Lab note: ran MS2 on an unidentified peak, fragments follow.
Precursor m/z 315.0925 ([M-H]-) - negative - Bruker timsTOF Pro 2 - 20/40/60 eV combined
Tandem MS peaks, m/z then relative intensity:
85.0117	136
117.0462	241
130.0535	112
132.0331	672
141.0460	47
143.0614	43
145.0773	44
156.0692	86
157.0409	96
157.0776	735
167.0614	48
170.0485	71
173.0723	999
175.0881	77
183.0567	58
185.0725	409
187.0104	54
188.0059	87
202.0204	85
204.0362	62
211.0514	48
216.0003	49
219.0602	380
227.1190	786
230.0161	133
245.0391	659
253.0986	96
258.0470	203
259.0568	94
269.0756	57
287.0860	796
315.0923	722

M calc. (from [M-H]-): 315.0925 + 1.0073 = 316.0998 Da
Considering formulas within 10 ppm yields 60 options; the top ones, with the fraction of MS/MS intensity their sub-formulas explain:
C7H18ClFN8OS +0.3 ppm, 93%
C15H16N4O2S +1.2 ppm, 99%
C13H18FN2O4P +3.0 ppm, 93%
C8H19ClFN6O2P +5.7 ppm, 90%
Best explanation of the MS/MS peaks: C15H16N4O2S (+1.2 ppm, RDBE 10).
What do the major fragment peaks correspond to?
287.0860 C15H15N2O2S-, loss of nitrogen (N2)
258.0470 C13H10N2O2S-, loss of C2H5N2
185.0725 C11H9N2O-, loss of C4H6N2OS
173.0723 C10H9N2O-, loss of C5H6N2OS
157.0776 C10H9N2-, loss of C5H6N2O2S
157.0409 C9H5N2O-, loss of C6H10N2OS
132.0331 C7H4N2O-, loss of C8H11N2OS
130.0535 C8H6N2-, loss of C7H9N2O2S
117.0462 C7H5N2-, loss of C8H10N2O2S
ID: CCc1nnsc1C(=O)N1CC(C)C(=O)Nc2ccccc21  FORMULA: C15H16N4O2S
